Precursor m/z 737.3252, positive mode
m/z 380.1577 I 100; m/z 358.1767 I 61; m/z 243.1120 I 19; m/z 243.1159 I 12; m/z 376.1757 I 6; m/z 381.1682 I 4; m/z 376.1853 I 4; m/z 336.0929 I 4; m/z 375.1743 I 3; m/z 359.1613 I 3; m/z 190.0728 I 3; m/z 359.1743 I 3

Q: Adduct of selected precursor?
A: [2M+Na]+
Q: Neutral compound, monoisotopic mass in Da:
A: 357.1689
Q: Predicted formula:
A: C19H23N3O4
Q: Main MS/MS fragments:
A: 380.1577 C19H23N3NaO4+; 243.1120 C14H15N2O2+
Q: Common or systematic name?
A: N-{1-[4-(1,3-dioxaindan-5-yl)-1H-imidazol-2-yl]butyl}oxolane-3-carboxamide
Q: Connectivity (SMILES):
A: CCCC(NC(=O)C1CCOC1)c1nc(-c2ccc3c(c2)OCO3)c[nH]1
Q: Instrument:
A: Bruker timsTOF Pro 2
Q: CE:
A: stepped 20/40/60 eV
Q: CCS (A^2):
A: 275.5
